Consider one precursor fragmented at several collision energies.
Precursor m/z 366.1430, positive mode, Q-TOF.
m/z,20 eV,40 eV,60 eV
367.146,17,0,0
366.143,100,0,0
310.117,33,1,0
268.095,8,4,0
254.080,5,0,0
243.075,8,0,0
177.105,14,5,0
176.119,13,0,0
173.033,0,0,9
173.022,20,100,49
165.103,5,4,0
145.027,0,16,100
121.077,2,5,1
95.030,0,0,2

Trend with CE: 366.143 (C18H19F3N3O2+) dominant early, 145.027 (C7H4F3+) dominant late.
1. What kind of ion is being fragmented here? [M+H]+
2. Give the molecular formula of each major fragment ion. 310.117 C15H15F3N3O+; 173.022 C8H4F3O+; 145.027 C7H4F3+
3. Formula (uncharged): C18H18F3N3O2
4. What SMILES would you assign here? CCc1nnc(C23CCC2CCN3C(=O)c2cccc(C(F)(F)F)c2)o1
